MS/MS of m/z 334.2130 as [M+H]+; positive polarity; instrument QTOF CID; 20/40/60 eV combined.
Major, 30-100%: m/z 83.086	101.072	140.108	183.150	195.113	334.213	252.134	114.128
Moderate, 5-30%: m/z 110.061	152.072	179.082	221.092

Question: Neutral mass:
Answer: 333.2052
Question: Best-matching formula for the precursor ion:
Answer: C18H28N3O3+
Question: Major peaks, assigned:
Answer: 252.134 C12H18N3O3+; 195.113 C10H15N2O2+; 183.150 C10H19N2O+; 140.108 C8H14NO+; 114.128 C7H16N+; 110.061 C6H8NO+; 101.072 C4H9N2O+; 83.086 C6H11+
Question: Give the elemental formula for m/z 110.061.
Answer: C6H8NO+
Question: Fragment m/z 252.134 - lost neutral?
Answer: C6H10
Question: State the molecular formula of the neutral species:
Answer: C18H27N3O3
Question: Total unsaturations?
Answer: 7
Question: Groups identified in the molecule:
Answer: amide; urea; benzene ring
Question: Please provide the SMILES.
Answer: CC(=O)Nc1cccc(OCCNC(=O)N(C)C2CCCCC2)c1
